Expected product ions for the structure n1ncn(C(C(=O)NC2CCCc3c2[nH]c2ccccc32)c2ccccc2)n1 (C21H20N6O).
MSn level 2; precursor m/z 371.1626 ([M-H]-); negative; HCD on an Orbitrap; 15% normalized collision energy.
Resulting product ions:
```text
174.0659 (1000)
316.1433 (631)
147.0552 (462)
168.0806 (164)
41.9980 (110)
371.1604 (78)
185.1070 (28)
```
